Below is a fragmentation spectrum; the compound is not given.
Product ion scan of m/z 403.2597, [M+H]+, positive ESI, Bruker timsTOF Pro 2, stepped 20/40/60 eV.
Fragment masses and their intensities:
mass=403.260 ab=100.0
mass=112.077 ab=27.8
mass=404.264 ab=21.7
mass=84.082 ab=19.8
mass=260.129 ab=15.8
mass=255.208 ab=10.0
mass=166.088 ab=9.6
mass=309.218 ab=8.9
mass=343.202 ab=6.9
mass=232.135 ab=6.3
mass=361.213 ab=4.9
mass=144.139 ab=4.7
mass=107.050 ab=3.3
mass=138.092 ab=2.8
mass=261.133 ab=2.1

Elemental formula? C23H34N2O4
Annotated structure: CC(C)OC1CCN(C(=O)C2CCCN(C(=O)CCOc3ccccc3)C2)CC1
Chemical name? 3-phenoxy-1-{3-[4-(propan-2-yloxy)piperidine-1-carbonyl]piperidin-1-yl}propan-1-one
